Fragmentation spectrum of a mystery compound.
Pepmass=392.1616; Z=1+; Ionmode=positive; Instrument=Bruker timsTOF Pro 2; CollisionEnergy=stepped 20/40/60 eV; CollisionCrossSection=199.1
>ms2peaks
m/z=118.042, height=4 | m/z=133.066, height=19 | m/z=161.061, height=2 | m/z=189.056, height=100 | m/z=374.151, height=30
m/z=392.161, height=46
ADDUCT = [M+H]+
NEUTRAL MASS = 391.1532
PRECURSOR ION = C22H22N3O4+
FRAGMENTS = 374.151 C22H20N3O3+, 189.056 C11H9O3+, 133.066 C9H9O+
NEUTRAL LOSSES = H2O (water) to 374.151
FORMULA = C22H21N3O4
RDBE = 14
GROUPS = amide, methoxy, benzene ring, furan, pyrazole
SMILES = COc1ccc2oc(C(=O)Nc3c(C)n(C)n(-c4ccccc4)c3=O)c(C)c2c1
